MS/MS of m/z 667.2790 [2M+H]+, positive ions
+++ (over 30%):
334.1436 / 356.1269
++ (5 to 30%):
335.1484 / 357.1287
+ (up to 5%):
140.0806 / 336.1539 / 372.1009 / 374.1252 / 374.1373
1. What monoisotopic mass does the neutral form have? 333.1365
2. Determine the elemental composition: C21H19NO3
3. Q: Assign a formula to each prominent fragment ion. 334.1436 C21H20NO3+
4. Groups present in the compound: amide; benzene ring
5. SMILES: Cc1ccc(CN(C(=O)c2cc(=O)c3ccccc3o2)C2CC2)cc1
6. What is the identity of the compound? N-cyclopropyl-N-[(4-methylphenyl)methyl]-4-oxo-4H-chromene-2-carboxamide
7. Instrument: Bruker timsTOF Pro 2
8. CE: 20 eV
9. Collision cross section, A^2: 248.4
